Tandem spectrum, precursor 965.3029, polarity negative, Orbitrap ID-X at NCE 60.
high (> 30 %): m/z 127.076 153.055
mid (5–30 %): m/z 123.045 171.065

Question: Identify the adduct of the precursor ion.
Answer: [M+Cl]-
Question: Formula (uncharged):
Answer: C42H58O23
Question: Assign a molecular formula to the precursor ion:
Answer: C42H58ClO23-
Question: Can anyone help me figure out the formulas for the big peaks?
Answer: 171.065 C8H11O4-
Question: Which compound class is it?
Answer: Organic oxygen compounds / Organooxygen compounds
Question: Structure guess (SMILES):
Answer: CC(=O)OCC1OC(OC(CC(=O)OCc2ccc(OC3OC(CO)C(O)C(O)C3O)cc2)(CC(C)C)C(=O)OCc2ccc(OC3OC(CO)C(O)C(O)C3O)cc2)C(O)C(O)C1O
Question: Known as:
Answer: Gymnoside III
Question: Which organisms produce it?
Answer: Gymnadenia conopsea
